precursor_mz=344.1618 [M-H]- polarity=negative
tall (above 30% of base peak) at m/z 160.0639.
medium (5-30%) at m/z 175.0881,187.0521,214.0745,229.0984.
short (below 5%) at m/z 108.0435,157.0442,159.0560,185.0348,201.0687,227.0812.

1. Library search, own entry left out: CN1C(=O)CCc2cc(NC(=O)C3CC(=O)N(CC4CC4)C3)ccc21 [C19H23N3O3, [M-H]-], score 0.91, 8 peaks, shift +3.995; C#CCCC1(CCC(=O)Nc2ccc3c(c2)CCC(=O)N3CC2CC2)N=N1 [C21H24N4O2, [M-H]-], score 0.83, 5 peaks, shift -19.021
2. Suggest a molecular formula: C18H23N3O4
3. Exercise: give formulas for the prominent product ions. 229.0984 C13H13N2O2-; 187.0521 C10H7N2O2-; 160.0639 C9H8N2O-
4. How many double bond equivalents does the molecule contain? 9
5. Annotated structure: COCCN1CC(C(=O)Nc2ccc3c(c2)CCC(=O)N3C)CC1=O
6. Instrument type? Bruker timsTOF Pro 2
7. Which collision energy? 60 eV
8. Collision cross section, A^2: 193.9
